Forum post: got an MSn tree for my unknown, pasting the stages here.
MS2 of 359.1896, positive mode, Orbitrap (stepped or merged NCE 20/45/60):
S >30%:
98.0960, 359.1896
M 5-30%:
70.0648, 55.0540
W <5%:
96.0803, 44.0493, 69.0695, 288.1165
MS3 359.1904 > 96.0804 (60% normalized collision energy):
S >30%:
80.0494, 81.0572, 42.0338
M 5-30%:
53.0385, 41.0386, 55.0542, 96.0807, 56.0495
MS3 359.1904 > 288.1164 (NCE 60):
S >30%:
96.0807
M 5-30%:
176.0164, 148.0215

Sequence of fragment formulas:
C19H27N4OS+ -(C13H17N3OS)-> C6H10N+
C19H27N4OS+ -(C4H9N)-> C15H18N3OS+
1. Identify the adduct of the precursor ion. [M+H]+
2. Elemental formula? C19H26N4OS
3. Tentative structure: Cc1nc2ccc(C(=O)NC3CCN(C4CCN(C)CC4)C3)cc2s1
